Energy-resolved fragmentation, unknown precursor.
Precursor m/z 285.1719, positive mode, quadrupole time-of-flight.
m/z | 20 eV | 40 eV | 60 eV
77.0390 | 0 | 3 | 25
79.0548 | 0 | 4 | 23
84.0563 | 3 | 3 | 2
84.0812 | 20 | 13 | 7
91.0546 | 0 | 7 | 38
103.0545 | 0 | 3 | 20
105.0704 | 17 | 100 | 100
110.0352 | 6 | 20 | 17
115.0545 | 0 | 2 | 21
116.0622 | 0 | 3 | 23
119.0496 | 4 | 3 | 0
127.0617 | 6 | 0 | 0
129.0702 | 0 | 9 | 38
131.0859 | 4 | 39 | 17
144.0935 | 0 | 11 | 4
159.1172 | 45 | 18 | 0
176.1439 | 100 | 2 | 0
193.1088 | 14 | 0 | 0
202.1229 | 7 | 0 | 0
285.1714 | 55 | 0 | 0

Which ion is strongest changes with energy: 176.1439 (C12H18N+) at the low end, 105.0704 (C8H9+) at the high end.
1. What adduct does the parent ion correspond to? [M+H]+
2. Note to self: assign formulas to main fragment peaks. 193.1088 C9H13N4O+, 176.1439 C12H18N+, 159.1172 C12H15+, 144.0935 C11H12+, 131.0859 C10H11+, 129.0702 C10H9+, 116.0622 C9H8+, 115.0545 C9H7+
3. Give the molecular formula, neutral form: C16H20N4O
4. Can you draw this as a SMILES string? Cc1ccc(C2CCCCN2C(=O)Nc2cn[nH]c2)cc1
